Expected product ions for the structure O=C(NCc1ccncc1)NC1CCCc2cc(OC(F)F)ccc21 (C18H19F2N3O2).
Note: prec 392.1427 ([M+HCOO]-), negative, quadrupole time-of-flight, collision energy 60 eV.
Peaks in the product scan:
│ mass/charge │ rel_int │
│ 78.0344 │ 10 │
│ 107.0493 │ 10 │
│ 133.0441 │ 8 │
│ 144.0545 │ 12 │
│ 157.0133 │ 3 │
│ 157.0473 │ 100 │
Collision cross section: 194.3
